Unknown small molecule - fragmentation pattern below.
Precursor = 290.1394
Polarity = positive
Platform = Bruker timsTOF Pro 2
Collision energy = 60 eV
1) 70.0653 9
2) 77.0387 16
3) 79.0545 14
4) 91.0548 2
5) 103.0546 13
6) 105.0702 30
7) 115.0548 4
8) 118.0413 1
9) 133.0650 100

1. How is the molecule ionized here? [M+H]+
2. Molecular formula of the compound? C16H19NO4
3. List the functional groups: carboxylic acid; amide; benzene ring; pyrrolidine
4. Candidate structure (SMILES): O=C(O)CC1CCCN1C(=O)Cc1ccc2c(c1)CCO2
5. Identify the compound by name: 2-{1-[2-(2,3-dihydro-1-benzofuran-5-yl)acetyl]pyrrolidin-2-yl}acetic acid
